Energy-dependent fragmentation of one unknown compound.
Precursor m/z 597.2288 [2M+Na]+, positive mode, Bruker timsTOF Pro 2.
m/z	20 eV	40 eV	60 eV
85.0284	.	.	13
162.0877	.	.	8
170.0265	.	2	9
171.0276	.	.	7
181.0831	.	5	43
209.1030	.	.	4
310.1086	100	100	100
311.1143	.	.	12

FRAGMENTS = 310.1086 C13H21NNaO4S+; 85.0284 C4H5O2+
FORMULA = C13H21NO4S
SMILES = C1(NC(=O)CCC2CCCCO2)(C(=O)O)CCSC1
